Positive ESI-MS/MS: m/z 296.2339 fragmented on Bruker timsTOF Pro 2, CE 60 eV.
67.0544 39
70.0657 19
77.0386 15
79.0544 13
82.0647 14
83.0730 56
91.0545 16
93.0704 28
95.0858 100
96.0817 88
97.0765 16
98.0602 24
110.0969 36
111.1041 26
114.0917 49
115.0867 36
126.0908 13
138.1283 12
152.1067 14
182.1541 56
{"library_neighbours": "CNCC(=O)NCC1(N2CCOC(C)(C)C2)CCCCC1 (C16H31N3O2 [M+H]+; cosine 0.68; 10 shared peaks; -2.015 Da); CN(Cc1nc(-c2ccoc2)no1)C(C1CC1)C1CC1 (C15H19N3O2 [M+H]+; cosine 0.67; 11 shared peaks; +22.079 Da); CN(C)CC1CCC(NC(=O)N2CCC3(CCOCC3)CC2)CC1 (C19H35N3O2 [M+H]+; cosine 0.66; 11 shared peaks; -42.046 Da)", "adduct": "[M+H]+", "candidate_formulas": "C9H29N9S (-0.1 ppm), C13H30FN3O3 (-1.7 ppm), C16H29N3O2 (+2.2 ppm), C11H30ClN7 (+5.1 ppm); 5 CHNOPSFCl formulas within 10 ppm", "formula": "C16H29N3O2", "fragments": "182.1541 C11H20NO+, 115.0867 C5H11N2O+, 114.0917 C6H12NO+, 110.0969 C7H12N+, 96.0817 C6H10N+, 95.0858 C7H11+, 83.0730 C5H9N+, 67.0544 C5H7+", "diagnostic_ions": "70.0657 = pyrrolinium (proline/pyrrolidine immonium)", "smiles": "CC(NC1CCN(C)C1=O)C1(N2CCOCC2)CCCC1"}
